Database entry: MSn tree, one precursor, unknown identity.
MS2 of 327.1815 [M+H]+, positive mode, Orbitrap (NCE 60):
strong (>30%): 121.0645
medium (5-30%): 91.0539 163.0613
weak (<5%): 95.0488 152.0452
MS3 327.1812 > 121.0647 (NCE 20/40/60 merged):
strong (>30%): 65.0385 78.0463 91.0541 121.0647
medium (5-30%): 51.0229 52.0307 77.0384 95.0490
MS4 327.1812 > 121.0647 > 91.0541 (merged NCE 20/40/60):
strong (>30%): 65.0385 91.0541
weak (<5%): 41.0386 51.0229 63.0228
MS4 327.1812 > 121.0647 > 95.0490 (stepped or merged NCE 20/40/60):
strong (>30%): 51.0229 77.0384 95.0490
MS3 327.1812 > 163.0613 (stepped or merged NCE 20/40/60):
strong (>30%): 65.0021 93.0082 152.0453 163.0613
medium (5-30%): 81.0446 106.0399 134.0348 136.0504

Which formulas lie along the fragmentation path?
C18H23N4O2+ -(C10H14N4O)-> C8H9O+ -(CH2O)-> C7H7+
C18H23N4O2+ -(C10H14N4O)-> C8H9O+ -(C2H2)-> C6H7O+
C18H23N4O2+ -(C11H16O)-> C7H7N4O+
Which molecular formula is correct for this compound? C18H22N4O2
What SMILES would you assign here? CC(C)(C)n1ncc2c(C)nn(Cc3cccc(OC)c3)c(=O)c21
